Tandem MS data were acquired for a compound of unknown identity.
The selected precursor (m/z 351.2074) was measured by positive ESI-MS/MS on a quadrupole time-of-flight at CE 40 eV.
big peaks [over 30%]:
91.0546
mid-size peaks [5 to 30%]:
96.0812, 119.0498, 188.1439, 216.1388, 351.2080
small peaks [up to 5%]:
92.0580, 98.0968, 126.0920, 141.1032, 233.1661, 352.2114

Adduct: [M+H]+
Formula: C22H26N2O2
Smiles: CC1(C(=O)NC2COc3ccccc32)CCN(Cc2ccccc2)CC1
